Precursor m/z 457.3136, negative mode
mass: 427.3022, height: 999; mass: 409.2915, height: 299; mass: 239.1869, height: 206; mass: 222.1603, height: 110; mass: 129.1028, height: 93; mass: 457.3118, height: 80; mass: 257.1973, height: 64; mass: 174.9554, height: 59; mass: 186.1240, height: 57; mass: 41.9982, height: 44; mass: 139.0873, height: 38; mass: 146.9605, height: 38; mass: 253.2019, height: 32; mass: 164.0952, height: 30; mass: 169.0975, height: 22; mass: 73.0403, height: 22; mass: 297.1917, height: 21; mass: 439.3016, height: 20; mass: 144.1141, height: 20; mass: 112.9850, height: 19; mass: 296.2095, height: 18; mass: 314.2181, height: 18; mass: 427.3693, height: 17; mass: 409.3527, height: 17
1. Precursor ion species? [M-H]-
2. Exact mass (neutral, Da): 458.3217
3. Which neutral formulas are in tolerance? C24H47ClN4S (-0.3 ppm), C21H42N6O5 (-1.7 ppm), C22H46N6S2 (-3.6 ppm); 25 CHNOPSFCl formulas within 5 ppm
4. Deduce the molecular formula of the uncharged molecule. C21H42N6O5
5. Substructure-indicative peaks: 41.9982 = cyanate
6. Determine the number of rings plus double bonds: 4
7. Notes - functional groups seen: amide, alcohol, primary amine
8. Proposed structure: CC(C)CC(N)C(=O)NC(CO)C(=O)NC(CCCCN)C(=O)NC(CC(C)C)C(N)=O
9. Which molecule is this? LSKL, Inhibitor of Thrombospondin (TSP-1)
10. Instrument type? Orbitrap ID-X
11. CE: merged NCE 20/30/60
